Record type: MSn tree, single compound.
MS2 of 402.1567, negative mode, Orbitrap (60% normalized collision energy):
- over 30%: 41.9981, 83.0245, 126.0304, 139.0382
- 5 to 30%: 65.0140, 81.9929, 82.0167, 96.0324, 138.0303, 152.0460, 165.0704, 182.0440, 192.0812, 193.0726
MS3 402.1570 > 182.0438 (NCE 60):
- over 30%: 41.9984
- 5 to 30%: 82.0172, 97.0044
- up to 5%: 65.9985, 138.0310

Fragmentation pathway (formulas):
C22H20N5O3- -(C16H14N)-> C6H6N4O3-
- So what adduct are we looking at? [M-H]-
- Determine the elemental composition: C22H21N5O3
- Connectivity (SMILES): Nc1c(C(=O)N2CCN(C3c4ccccc4-c4ccccc43)CC2)[nH]c(=O)[nH]c1=O
